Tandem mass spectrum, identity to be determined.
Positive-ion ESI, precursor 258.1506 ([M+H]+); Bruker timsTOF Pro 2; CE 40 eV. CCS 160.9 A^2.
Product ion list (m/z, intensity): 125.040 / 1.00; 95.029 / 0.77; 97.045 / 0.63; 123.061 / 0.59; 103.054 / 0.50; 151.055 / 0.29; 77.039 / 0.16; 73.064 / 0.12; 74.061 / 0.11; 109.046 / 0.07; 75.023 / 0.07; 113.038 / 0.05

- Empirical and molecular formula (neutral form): C13H20FNO3
- What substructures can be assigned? alcohol, secondary amine, benzene ring, aryl fluoride
- Compound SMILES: CC(C)(CO)NCC(O)COc1ccc(F)cc1
- Compound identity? 1-(4-fluorophenoxy)-3-[(1-hydroxy-2-methylpropan-2-yl)amino]propan-2-ol
